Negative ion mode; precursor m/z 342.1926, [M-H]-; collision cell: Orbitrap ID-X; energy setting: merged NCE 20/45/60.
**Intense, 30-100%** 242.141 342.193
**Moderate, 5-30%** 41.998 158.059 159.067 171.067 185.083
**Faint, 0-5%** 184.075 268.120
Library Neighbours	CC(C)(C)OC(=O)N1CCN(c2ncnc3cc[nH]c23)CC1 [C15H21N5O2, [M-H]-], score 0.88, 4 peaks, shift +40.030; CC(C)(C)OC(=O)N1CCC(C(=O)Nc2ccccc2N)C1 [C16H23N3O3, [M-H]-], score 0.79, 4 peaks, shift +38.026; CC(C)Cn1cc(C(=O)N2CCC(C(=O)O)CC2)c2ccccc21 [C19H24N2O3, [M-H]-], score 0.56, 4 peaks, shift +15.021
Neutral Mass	343.2008
Formula	C18H25N5O2
Groups	carbamate; pyridine; pyrazole
Smiles	CC(C)(C)OC(=O)N1CCCN(c2cc(-c3ccncc3)[nH]n2)CC1
